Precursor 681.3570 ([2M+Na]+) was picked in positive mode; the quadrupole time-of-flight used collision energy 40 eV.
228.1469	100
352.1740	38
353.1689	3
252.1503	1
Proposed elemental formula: C17H23N5O2. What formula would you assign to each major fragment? 352.1740 C17H23N5NaO2+; 228.1469 C12H19N3Na+. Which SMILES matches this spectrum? Cc1conc1NC(=O)N(C)CC1CCN(C)C1c1cccnc1.
